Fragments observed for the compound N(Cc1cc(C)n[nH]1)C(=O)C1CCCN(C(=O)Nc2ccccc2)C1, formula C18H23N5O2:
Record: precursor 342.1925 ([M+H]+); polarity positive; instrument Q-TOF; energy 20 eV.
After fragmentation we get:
# 30-100%
342.1932 [C18H24N5O2+]	249.1353 [C12H17N4O2+]	223.1563 [C11H19N4O+]	205.1456 [C11H17N4+]	95.0614 [C5H7N2+]
# 5-30%
231.1147 [C13H15N2O2+]	111.0928 [C6H11N2+]
# 0-5%
164.0433	163.0400
